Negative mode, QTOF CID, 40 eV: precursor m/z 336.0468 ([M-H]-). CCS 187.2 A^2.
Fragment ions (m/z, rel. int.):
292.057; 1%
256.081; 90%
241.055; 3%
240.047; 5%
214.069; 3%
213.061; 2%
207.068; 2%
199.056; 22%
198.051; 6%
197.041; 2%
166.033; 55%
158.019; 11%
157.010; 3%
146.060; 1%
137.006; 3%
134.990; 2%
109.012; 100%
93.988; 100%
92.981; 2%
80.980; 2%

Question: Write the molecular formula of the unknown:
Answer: C16H16ClNO3S
Question: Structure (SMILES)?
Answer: CN(Cc1ccc(C(=O)O)cc1)C(=O)CCc1ccc(Cl)s1
Question: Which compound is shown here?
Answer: 4-{[3-(5-chlorothiophen-2-yl)-N-methylpropanamido]methyl}benzoic acid
